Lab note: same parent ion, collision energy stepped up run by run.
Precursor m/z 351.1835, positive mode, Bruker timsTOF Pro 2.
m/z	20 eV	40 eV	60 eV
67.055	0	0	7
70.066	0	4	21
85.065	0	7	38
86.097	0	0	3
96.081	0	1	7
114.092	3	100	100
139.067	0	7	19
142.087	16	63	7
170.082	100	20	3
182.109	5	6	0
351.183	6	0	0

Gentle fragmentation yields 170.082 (C8H12NO3+) as the main ion, while stronger fragmentation makes 114.092 (C6H12NO+) the main ion.
adduct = [M+H]+
fragments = 170.082 C8H12NO3+, 142.087 C7H12NO2+, 139.067 C7H8FN2+, 114.092 C6H12NO+, 85.065 C5H9O+, 70.066 C4H8N+
formula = C17H23FN4O3
smiles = O=C(CN1CCCCC(O)C1=O)N1CCN(c2ncccc2F)CC1
name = 1-{2-[4-(3-fluoropyridin-2-yl)piperazin-1-yl]-2-oxoethyl}-3-hydroxyazepan-2-one
